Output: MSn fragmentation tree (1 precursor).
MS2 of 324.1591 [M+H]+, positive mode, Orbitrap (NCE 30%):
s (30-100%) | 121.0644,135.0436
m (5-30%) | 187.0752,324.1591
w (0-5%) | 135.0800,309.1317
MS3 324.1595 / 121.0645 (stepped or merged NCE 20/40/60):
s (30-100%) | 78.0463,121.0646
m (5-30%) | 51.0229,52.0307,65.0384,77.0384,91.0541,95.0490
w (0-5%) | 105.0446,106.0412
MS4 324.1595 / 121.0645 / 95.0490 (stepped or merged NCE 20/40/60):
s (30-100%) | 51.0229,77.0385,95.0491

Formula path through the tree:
C20H22NO3+, minus C12H13NO2 gives C8H9O+, minus C2H2 gives C6H7O+
Formula: C20H21NO3
Smiles: c1cc(OC)ccc1CNC(=O)c1oc2c(C)c(C)ccc2c1C
Name: N-(4-methoxybenzyl)-3,6,7-trimethyl-1-benzofuran-2-carboxamide
